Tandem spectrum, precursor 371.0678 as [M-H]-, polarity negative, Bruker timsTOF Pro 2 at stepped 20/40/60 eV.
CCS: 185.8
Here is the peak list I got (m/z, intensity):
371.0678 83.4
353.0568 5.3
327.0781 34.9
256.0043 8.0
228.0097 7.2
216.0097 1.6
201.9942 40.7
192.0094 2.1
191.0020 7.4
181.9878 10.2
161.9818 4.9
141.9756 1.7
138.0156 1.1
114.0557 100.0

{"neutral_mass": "372.0755", "precursor_ion": "C16H14F3N2O3S-", "neutral_losses": "CO2 (carbon dioxide) to 327.0781", "formula": "C16H15F3N2O3S", "rdbe": "9", "smiles": "O=C(O)C1CCCN1C(=O)CCc1nc2cc(C(F)(F)F)ccc2s1"}
